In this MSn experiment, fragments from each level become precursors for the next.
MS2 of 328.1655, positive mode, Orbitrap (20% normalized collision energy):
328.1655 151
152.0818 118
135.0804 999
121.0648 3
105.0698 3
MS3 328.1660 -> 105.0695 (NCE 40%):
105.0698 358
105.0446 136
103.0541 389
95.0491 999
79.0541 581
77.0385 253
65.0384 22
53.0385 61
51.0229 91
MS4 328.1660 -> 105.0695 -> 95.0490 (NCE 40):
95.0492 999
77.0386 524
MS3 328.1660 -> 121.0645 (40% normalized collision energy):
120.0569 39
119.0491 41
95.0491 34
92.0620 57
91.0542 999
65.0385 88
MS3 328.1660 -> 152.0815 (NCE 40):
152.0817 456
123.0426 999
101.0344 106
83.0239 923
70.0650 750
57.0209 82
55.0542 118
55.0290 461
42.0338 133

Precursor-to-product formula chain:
C18H22N3O3+ -(C10H13N3O3)-> C8H9+
C18H22N3O3+ -(C10H13N3O2)-> C8H9O+
C18H22N3O3+ -(C11H12O2)-> C7H10N3O+
adduct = [M+H]+
formula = C18H21N3O3
smiles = c1(C(C)Cc2nc(-c3coc(CCC)n3)no2)ccccc1OC
